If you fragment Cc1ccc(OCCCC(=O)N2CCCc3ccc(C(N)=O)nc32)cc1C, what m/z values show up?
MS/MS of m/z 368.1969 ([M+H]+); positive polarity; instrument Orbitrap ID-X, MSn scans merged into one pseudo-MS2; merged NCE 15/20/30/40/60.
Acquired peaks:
mz,intensity
69.0334,7
78.0337,6
79.0541,8
95.0490,3
105.0446,9
106.0286,8
106.0651,10
123.0552,11
133.0759,45
135.0804,4
145.0760,3
151.0865,100
161.0708,5
173.1075,12
178.0975,65
179.0815,53
191.1066,7
201.1023,7
246.1237,22
368.1968,24
